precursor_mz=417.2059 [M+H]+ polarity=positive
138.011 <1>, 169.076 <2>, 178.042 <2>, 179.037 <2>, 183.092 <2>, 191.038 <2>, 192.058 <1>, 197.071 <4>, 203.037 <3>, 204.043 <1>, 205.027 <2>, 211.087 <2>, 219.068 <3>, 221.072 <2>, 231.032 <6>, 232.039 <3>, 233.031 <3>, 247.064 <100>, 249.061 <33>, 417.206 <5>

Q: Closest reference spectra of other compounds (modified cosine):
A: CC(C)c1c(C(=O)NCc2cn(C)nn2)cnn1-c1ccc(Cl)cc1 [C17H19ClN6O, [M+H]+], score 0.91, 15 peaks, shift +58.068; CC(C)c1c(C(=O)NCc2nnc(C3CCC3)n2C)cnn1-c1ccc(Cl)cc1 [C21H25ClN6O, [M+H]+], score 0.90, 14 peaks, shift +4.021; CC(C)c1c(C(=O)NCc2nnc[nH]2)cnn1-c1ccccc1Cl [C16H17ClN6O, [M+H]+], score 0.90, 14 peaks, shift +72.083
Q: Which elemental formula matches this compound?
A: C22H29ClN4O2
Q: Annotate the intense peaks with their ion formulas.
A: 247.064 C13H12ClN2O+; 231.032 C12H8ClN2O+; 219.068 C12H12ClN2+; 197.071 C12H9N2O+
Q: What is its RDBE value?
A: 10
Q: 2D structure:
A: CC(C)C(=O)N1CCC(NC(=O)c2cnn(-c3cccc(Cl)c3)c2C(C)C)CC1
Q: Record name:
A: 1-(3-chlorophenyl)-N-[1-(2-methylpropanoyl)piperidin-4-yl]-5-(propan-2-yl)-1H-pyrazole-4-carboxamide
Q: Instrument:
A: Bruker timsTOF Pro 2
Q: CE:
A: 20/40/60 eV combined
Q: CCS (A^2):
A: 207.1
